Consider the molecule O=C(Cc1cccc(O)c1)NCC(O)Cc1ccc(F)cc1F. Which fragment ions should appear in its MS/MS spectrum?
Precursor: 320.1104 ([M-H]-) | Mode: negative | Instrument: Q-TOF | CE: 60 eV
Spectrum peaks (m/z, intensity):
84.0104 5
87.0237 3 C7H3-
105.0327 4 C7H5O-
107.0306 23 C7H4F-
107.0506 100 C7H7O-
127.0355 4 C7H5F2-
127.0392 10
133.0311 11
137.0442 3
CCS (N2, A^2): 168.3
